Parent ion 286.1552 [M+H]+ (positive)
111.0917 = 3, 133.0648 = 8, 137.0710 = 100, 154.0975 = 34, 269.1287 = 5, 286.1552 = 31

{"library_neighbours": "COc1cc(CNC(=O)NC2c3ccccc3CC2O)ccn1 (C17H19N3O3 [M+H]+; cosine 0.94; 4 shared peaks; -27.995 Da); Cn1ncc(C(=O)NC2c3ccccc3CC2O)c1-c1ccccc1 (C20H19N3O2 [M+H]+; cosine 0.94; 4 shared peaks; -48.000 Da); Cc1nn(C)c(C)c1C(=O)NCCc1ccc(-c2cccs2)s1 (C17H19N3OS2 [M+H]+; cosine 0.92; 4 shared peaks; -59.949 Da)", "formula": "C16H19N3O2", "fragments": "154.0975 C7H12N3O+; 137.0710 C7H9N2O+; 133.0648 C9H9O+", "smiles": "CCc1nn(C)cc1C(=O)NC1c2ccccc2CC1O", "instrument": "Orbitrap ID-X", "collision_energy": "20% (normalized)"}
